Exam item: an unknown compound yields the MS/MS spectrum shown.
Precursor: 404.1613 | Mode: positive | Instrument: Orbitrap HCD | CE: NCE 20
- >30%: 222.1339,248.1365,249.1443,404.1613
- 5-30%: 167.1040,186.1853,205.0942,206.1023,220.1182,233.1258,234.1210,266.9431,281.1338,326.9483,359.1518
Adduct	[M+H]+
Formula	C16H21N9O2S
Smiles	N(c1nc(N(C)C)nc(N(C)C)n1)(n1cnnc1)S(=O)(=O)c1ccc(C)cc1
